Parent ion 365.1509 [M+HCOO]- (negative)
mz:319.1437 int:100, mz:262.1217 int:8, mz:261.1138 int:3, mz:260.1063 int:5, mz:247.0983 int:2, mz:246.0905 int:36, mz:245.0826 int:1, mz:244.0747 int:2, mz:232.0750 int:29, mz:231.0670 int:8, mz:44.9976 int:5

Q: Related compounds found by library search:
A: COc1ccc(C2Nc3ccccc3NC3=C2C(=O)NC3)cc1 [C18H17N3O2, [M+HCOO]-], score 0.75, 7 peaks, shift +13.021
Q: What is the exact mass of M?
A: 320.1525
Q: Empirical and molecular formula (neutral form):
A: C20H20N2O2
Q: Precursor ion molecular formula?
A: C21H21N2O4-
Q: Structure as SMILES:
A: COc1cccc(-c2[nH]c3ccccc3c2C2CCC(=O)N2C)c1
Q: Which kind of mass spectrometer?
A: Orbitrap ID-X
Q: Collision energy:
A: NCE 15/20/60 merged
